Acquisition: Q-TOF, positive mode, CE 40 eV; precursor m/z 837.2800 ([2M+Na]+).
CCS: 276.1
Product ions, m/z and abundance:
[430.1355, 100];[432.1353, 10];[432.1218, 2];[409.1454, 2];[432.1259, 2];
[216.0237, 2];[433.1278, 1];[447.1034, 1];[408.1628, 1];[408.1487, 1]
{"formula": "C18H25N5O2S2", "smiles": "Cc1cc(C)c(NC(=O)CNC(=O)CSc2nnc(NC(C)C)s2)c(C)c1"}
